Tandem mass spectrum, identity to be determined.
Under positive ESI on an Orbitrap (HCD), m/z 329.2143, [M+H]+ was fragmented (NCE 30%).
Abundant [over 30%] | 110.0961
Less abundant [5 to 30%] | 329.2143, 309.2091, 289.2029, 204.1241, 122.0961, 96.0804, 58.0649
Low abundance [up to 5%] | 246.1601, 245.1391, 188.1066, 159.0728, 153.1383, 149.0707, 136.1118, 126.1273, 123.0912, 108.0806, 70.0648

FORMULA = C16H26F2N4O
SMILES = Cc1nn(C(F)F)c(C)c1CC(=O)NCCC1CCN(C)CC1
